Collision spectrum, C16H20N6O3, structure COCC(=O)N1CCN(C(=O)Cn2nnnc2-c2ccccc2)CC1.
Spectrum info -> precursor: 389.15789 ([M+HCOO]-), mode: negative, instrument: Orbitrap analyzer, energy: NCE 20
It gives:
44.99813 999
97.04089 194
157.09843 601
212.10423 135
315.14627 31
343.15219 185
